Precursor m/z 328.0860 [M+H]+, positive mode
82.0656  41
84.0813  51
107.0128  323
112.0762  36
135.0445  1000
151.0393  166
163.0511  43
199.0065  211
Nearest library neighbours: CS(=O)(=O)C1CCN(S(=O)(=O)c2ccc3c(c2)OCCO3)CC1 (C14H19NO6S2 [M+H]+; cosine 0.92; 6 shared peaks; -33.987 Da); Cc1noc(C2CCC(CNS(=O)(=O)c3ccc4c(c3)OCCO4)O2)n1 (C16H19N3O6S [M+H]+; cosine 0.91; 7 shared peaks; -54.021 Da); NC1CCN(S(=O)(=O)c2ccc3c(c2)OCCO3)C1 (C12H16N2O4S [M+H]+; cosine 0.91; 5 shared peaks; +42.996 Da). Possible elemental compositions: C15H10F5N3 (-2.3 ppm), C14H17NO6S (+3.3 ppm), C11H21NO6S2 (-7.0 ppm), C10H10F5N5O2 (+10.0 ppm); 68 CHNOPSFCl formulas within 10 ppm. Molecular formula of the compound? C14H17NO6S. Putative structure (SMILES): O=C(O)C1CCN(S(=O)(=O)c2ccc3c(c2)OCCO3)CC1. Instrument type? Bruker timsTOF Pro 2. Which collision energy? 40 eV. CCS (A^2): 168.6.
